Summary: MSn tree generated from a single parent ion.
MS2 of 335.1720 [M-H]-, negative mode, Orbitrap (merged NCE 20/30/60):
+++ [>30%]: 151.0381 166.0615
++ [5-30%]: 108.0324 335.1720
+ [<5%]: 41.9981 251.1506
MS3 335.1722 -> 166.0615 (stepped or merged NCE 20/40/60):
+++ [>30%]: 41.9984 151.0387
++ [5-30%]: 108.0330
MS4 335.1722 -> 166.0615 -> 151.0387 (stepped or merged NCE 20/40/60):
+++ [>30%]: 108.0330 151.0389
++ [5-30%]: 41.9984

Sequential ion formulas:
C16H23N4O4- -(C9H15NO2)-> C7H8N3O2- -(CH3)-> C6H5N3O2-
1. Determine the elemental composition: C16H24N4O4
2. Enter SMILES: COc1ncc(NC(=O)NC2CC(C)(C)OC2(C)C)cc1C(N)=O
